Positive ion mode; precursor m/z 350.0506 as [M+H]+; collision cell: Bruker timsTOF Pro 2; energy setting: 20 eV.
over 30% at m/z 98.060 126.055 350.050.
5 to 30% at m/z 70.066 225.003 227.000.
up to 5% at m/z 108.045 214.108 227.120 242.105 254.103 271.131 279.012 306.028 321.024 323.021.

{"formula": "C15H16BrN3O2", "precursor_ion": "C15H17BrN3O2+", "smiles": "Cc1cc(-c2noc(C3CCC(=O)NC3)n2)cc(C)c1Br"}
